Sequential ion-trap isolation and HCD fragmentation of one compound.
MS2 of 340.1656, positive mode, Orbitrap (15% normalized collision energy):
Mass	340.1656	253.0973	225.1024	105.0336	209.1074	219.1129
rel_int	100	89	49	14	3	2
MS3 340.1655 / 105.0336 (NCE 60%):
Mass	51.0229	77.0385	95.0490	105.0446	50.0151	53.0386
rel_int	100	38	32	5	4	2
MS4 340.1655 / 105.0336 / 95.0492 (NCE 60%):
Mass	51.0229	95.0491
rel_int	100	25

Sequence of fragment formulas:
C19H22N3O3+, minus C12H17N3O2 gives C7H5O+
How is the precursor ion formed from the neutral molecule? [M+H]+. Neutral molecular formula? C19H21N3O3. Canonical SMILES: O=C(NC(Cc1cccnc1)C(=O)NC1CCOC1)c1ccccc1.
